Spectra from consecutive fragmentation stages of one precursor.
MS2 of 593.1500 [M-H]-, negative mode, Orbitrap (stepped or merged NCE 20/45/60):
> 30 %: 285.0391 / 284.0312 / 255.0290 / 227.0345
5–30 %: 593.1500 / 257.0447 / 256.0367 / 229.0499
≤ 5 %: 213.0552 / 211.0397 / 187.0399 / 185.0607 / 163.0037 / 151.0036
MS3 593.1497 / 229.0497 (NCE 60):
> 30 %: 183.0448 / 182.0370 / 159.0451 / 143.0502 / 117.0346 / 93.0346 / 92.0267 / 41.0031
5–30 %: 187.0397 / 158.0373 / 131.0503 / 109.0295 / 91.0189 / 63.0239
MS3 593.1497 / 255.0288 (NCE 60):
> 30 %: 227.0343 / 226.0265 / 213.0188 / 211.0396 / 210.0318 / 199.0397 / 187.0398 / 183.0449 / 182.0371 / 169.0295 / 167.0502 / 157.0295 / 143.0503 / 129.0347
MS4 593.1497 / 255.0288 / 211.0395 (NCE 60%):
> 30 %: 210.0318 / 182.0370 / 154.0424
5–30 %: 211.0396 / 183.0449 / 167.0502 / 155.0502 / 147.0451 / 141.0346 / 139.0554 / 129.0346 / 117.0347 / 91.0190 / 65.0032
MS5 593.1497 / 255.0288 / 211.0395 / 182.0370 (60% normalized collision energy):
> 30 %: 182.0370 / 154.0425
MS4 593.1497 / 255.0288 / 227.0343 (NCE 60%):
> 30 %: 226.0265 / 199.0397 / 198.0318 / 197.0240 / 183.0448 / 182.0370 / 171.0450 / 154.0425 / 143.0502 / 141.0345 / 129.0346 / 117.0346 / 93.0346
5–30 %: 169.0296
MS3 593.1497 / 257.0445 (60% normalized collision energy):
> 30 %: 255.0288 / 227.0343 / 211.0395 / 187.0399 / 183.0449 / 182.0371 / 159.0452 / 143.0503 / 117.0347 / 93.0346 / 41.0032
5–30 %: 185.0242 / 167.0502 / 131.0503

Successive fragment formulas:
C27H29O15-, minus C13H22O10 gives C14H7O5-, minus CO2 gives C13H7O3-, minus CHO gives C12H6O2-
C27H29O15-, minus C13H22O10 gives C14H7O5-, minus CO gives C13H7O4-
C27H29O15-, minus C13H20O10 gives C14H9O5-
1. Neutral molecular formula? C27H30O15
2. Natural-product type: Shikimates and Phenylpropanoids > Flavonoids > Flavonols
3. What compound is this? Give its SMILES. CC1OC(OC2C(O)C(CO)OC(Oc3c(-c4ccc(O)cc4)oc4cc(O)cc(O)c4c3=O)C2O)C(O)C(O)C1O
4. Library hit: 3''-O-L-Rhamnopyranosylastragalin
5. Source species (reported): Peltophorum pterocarpum, Justicia laevilinguis, Justicia comata, Blepharis integrifolia
